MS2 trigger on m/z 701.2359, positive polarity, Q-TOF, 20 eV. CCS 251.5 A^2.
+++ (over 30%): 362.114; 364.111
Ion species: [2M+Na]+
Give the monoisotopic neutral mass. 339.1237
What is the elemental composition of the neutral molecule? C17H22ClNO4
IHD? 7
